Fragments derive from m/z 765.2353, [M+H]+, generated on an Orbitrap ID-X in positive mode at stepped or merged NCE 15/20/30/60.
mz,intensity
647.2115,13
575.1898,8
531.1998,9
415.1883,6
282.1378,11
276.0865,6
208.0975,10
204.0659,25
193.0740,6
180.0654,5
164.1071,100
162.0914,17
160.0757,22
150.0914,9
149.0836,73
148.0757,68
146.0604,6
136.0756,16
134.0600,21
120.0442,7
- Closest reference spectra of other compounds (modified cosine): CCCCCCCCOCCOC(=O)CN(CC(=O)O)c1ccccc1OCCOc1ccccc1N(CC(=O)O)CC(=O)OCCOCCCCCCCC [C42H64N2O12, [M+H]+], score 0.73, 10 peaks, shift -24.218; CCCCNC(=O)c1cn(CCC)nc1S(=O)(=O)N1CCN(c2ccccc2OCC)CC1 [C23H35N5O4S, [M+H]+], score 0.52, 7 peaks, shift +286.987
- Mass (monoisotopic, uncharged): 764.2276
- Candidate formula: C34H40N2O18
- How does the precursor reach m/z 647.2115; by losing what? C4H6O4
- Double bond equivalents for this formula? 16
- Which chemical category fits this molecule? Carboxylic acids and derivatives / Amino acids, peptides, and analogues
- Canonical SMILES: CC(=O)OCOC(=O)CN(CC(=O)OCOC(C)=O)c1ccccc1OCCOc1ccccc1N(CC(=O)OCOC(C)=O)CC(=O)OCOC(C)=O
- Exam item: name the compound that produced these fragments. Bapta-am
